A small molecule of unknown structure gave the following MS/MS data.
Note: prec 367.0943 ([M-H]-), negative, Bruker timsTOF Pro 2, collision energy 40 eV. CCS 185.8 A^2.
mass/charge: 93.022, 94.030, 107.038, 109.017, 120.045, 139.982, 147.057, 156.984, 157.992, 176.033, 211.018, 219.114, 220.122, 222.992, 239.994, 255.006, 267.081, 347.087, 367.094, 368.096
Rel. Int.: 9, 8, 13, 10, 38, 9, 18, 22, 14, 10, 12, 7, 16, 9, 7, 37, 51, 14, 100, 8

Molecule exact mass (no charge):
368.1018
m/z 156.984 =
C5H3NO3S-
Molecular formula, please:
C14H19F3N2O4S
What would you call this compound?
N-[(1r,4r)-4-(hydroxymethyl)cyclohexyl]-6-(2,2,2-trifluoroethoxy)pyridine-3-sulfonamide
SMILES:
C1CC(NS(=O)(=O)c2ccc(OCC(F)(F)F)nc2)CCC1CO
